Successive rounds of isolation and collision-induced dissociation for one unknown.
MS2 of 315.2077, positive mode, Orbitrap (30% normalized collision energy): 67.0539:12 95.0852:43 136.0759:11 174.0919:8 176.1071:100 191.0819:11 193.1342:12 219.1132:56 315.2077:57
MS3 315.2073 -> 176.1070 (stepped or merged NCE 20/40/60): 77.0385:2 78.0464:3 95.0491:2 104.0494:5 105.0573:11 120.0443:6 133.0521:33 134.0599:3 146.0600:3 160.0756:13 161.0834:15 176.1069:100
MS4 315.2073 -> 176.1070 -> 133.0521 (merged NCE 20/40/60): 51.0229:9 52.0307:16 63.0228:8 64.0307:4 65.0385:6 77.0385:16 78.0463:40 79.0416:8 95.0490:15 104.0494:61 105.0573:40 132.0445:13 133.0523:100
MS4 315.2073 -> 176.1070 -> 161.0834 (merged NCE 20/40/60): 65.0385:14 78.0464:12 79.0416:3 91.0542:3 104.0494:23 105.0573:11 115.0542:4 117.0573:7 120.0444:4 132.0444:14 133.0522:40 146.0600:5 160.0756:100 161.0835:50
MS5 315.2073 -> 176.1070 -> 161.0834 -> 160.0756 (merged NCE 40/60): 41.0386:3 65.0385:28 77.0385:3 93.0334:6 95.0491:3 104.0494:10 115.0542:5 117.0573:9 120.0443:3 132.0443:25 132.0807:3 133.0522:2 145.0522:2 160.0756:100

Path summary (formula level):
C19H27N2O2+ -(C8H13NO)-> C11H14NO+ -(C3H7)-> C8H7NO+
C19H27N2O2+ -(C8H13NO)-> C11H14NO+ -(CH3)-> C10H11NO+ -(H)-> C10H10NO+
1. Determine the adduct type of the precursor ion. [M+H]+
2. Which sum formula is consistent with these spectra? C19H26N2O2
3. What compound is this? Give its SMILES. COc1ccccc1N1CCC(NC(=O)C(C2CC2)C2CC2)C1
